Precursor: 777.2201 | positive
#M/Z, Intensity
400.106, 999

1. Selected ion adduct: [2M+Na]+
2. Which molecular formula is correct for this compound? C19H15F4N3O
3. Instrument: Bruker timsTOF Pro 2
4. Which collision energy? 40 eV
5. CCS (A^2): 257.2
